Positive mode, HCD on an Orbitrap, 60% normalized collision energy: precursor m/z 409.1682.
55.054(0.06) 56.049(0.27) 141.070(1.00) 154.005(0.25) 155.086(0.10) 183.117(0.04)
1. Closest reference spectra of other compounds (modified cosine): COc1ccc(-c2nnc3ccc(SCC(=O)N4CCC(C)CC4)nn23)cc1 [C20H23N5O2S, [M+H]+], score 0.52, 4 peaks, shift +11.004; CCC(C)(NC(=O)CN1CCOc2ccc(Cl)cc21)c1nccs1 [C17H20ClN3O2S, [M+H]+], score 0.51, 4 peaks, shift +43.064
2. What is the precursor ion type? [M+H]+
3. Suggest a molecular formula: C24H25ClN2O2
4. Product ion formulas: 183.117 C14H15+, 154.005 C7H5ClNO+, 141.070 C11H9+, 56.049 C3H6N+, 55.054 C4H7+
5. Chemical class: Naphthalenes
6. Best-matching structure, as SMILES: CC(C)(Cc1ccc2ccccc2c1)NCC(O)COc1cccc(Cl)c1C#N
